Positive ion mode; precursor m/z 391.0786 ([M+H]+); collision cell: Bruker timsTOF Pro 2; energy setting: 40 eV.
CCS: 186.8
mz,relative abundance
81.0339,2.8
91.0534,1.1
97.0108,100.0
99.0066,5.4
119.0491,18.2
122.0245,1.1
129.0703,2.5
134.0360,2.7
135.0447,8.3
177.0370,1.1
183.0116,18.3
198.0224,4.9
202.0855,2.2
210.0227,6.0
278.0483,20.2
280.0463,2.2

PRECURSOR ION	C18H19N2O4S2+
FRAGMENTS	278.0483 C13H12NO4S+; 210.0227 C9H8NO3S+; 198.0224 C8H8NO3S+; 183.0116 C8H7O3S+; 119.0491 C8H7O+; 97.0108 C5H5S+
FORMULA	C18H18N2O4S2
SMILES	Cc1ccc(S(=O)(=O)NCc2ccco2)cc1C(=O)NCc1cccs1
NAME	5-{[(furan-2-yl)methyl]sulfamoyl}-2-methyl-N-[(thiophen-2-yl)methyl]benzamide
